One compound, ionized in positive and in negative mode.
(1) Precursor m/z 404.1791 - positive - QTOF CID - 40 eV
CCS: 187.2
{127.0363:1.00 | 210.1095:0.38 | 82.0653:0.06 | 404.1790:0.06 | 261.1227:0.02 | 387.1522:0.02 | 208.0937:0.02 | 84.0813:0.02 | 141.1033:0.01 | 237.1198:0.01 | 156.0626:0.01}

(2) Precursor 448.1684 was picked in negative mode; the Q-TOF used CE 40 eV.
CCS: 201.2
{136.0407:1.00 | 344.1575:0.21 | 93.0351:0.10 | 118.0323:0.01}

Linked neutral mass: 403.1718 from 404.1791 as [M+H]+, 403.1702 from 448.1684 as [M+HCOO]-
Question: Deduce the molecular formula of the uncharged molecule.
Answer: C21H23F2N3O3
Question: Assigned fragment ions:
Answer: from the [M+HCOO]- precursor, 344.1575 C19H20F2N3O-, 136.0407 C7H6NO2-, 93.0351 C6H5O-
Question: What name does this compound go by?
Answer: 4-[({1-[(3,4-difluorophenyl)methyl]piperidin-4-yl}carbamoyl)methoxy]benzamide
Question: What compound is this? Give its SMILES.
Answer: NC(=O)c1ccc(OCC(=O)NC2CCN(Cc3ccc(F)c(F)c3)CC2)cc1
